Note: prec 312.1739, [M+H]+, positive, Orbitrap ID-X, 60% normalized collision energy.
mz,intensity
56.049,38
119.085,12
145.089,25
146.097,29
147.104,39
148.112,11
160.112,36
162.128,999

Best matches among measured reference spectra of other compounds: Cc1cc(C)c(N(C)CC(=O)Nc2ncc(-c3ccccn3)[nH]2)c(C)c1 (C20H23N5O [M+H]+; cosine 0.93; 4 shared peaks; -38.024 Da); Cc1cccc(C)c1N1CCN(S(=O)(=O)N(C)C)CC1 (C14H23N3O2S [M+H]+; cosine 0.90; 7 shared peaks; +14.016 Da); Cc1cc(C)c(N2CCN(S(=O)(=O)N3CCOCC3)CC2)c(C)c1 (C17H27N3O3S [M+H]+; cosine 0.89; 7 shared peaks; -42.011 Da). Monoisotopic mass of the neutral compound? 311.1667. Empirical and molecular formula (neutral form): C15H25N3O2S. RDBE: 5. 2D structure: Cc1cc(C)c(N2CCN(S(=O)(=O)N(C)C)CC2)c(C)c1.
